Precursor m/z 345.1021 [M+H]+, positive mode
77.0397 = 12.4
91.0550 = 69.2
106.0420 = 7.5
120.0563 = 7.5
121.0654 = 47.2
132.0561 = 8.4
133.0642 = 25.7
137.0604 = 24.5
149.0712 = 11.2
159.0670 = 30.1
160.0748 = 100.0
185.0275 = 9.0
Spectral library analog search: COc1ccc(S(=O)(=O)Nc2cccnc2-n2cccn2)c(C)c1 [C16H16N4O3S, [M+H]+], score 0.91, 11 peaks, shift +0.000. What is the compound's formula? C16H16N4O3S. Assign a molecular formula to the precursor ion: C16H17N4O3S+. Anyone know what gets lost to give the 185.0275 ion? C8H8N4. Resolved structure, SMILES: COc1ccc(S(=O)(=O)Nc2cccnc2-n2cccn2)cc1C. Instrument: Bruker timsTOF Pro 2. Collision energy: 40 eV. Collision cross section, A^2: 174.4.
